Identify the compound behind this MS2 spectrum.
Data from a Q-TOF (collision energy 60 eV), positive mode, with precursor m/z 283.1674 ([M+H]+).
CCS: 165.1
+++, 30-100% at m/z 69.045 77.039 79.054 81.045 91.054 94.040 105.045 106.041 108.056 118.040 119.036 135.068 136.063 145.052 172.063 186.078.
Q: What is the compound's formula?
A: C15H18N6
Q: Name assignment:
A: 4-(2,3,3a,4,7,7a-hexahydro-1H-isoindol-2-yl)-6-(1H-pyrazol-1-yl)pyrimidin-5-amine
Q: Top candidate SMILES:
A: Nc1c(N2CC3CC=CCC3C2)ncnc1-n1cccn1
